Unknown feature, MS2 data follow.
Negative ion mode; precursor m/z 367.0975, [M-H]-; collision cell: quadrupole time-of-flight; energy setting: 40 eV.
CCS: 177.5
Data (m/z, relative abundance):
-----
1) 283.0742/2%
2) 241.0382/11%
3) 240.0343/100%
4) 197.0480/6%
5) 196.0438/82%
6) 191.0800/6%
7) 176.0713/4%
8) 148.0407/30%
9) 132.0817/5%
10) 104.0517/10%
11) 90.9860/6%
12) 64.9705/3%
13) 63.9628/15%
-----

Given [M-H]-, one obtains M = 367.0975 + 1.0073 = 368.1048 Da.
Accurate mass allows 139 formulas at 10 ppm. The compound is C16H20N2O6S (+1.5 ppm, 8 rings plus double bonds).
Peak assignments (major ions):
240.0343 C10H10NO4S-, loss of C6H9NO2
196.0438 C9H10NO2S-, loss of C7H9NO4
176.0713 C10H10NO2-, loss of C6H9NO4S
132.0817 C9H10N-, loss of C7H9NO6S
104.0517 C7H6N-, loss of C9H13NO6S
90.9860 C2H3O2S-, loss of C14H16N2O4
63.9628 O2S-, loss of C16H19N2O4
Rough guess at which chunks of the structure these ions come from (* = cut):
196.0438 *c1ccc(N2CCCS2(=O)=O)cc1
90.9860 *CCS(*)(=O)=O
Structure: O=C(O)CC1CN(C(=O)c2ccc(N3CCCS3(=O)=O)cc2)CCO1 (C16H20N2O6S).
Stereochemistry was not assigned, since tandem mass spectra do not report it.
